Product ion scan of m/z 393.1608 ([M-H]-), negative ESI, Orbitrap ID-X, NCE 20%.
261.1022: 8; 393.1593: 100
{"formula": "C26H22N2O2", "precursor_ion": "C26H21N2O2-"}
